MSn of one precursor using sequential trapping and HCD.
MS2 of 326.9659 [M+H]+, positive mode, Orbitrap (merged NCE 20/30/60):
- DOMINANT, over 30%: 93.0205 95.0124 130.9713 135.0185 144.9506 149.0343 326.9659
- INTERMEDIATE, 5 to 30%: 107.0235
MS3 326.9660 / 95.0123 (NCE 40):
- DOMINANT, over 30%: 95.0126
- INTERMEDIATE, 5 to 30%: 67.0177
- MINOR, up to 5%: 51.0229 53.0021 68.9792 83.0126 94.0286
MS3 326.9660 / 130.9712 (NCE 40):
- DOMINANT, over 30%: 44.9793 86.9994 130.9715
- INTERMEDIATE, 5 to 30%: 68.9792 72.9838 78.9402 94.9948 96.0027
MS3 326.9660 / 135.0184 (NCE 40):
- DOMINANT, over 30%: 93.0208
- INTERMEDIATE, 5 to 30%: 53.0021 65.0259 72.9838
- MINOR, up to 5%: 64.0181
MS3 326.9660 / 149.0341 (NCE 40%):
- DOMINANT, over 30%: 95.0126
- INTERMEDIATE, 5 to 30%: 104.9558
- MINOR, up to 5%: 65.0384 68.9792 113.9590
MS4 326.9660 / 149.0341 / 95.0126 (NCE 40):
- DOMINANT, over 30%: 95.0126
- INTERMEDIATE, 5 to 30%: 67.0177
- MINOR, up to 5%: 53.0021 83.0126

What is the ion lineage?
C12H8ClN2O3S2+, minus C7H4N2O3S gives C5H4ClS+
C12H8ClN2O3S2+, minus C6H5ClOS2 gives C6H3N2O2+
What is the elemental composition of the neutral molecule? C12H7ClN2O3S2
Annotated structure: O=C(CSc1nnc(-c2ccco2)o1)c1ccc(Cl)s1
